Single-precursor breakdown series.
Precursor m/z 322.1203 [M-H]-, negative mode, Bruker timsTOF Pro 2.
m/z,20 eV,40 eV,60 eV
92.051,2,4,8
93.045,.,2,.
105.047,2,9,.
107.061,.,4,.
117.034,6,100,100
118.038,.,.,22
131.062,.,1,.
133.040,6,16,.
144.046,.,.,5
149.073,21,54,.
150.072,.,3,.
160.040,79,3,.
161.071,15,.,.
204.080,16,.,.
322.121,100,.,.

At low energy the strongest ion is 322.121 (C18H16N3O3-), but at high energy 117.034 (C8H5O-) outgrows it.
Formula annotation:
C18H17N3O3
Tentative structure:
O=C(CCNC(=O)c1coc2ccccc12)NCc1ccccn1
Identified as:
3-[(1-benzofuran-3-yl)formamido]-N-[(pyridin-2-yl)methyl]propanamide
